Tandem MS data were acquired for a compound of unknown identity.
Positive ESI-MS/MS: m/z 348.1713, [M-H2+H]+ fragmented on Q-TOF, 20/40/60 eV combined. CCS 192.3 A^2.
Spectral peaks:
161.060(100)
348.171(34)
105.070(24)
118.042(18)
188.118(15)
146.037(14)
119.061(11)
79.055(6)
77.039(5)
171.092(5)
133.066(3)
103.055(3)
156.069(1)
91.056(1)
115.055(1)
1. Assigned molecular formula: C21H23N3O2
2. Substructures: amide, methoxy, benzene ring, pyrrolidine, imidazole
3. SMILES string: COc1ccccc1CCC(=O)N1CCCC1c1nc2ccccc2[nH]1
4. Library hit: 1-[2-(1H-1,3-benzodiazol-2-yl)pyrrolidin-1-yl]-3-(2-methoxyphenyl)propan-1-one
